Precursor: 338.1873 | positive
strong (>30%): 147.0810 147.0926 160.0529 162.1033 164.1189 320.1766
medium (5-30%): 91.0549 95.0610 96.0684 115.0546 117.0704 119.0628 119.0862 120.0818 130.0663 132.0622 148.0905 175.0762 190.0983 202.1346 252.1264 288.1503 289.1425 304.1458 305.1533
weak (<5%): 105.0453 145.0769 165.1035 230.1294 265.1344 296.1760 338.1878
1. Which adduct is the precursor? [M+H]+
2. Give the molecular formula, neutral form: C20H23N3O2
3. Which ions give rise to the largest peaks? 320.1766 C20H22N3O+, 305.1533 C19H19N3O+, 164.1189 C9H14N3+, 162.1033 C9H12N3+, 160.0529 C8H6N3O+, 147.0926 C9H11N2+, 147.0810 C10H11O+, 91.0549 C7H7+
4. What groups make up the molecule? amide, methoxy, benzene ring, pyridine, pyrrolidine
5. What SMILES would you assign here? COc1ccccc1C1CC1C(=O)Nc1ccc(N2CCCC2)cn1
6. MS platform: Bruker timsTOF Pro 2
7. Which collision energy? 40 eV
8. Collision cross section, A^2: 186.5
